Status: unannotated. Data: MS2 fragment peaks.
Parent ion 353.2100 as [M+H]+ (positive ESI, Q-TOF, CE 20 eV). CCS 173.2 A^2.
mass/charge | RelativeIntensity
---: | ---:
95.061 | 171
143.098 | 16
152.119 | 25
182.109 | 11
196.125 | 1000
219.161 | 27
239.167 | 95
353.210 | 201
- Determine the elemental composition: C16H25FN6O2
- Groups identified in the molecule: methoxy, tertiary amine, pyrrolidine, pyrazole
- Connectivity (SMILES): COCc1nc(CN(C)CC2CC(F)CN2Cc2ccnn2C)no1
